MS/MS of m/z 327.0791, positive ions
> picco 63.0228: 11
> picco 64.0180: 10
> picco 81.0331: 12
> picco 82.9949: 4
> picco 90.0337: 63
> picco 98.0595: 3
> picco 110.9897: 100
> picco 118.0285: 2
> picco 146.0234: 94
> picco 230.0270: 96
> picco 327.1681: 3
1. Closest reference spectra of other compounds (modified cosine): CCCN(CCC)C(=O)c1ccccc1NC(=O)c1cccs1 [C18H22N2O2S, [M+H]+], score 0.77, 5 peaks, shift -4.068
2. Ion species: [M+H]+
3. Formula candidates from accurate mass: C17H14N2O3S (-2.1 ppm), C7H10ClF3N10 (-3.8 ppm), C17H12ClFN4 (-5.0 ppm); 46 CHNOPSFCl formulas within 5 ppm
4. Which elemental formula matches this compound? C17H14N2O3S
5. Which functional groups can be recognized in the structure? amide, benzene ring, furan, thiophene
6. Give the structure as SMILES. c1(NC(=O)c2cccs2)ccccc1C(=O)NCc1ccco1
7. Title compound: N-(2-{[(2-furylmethyl)amino]carbonyl}phenyl)-2-thiophenecarboxamide
8. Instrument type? Orbitrap ID-X, MSn scans merged into one pseudo-MS2
9. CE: merged NCE 20/30/40/60
